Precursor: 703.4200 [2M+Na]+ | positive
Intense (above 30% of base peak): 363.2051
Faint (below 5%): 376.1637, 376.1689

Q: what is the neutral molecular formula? C21H28N2O2
What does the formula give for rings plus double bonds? 9
Instrument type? Bruker timsTOF Pro 2
CE: 60 eV
Collision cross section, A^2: 261.6
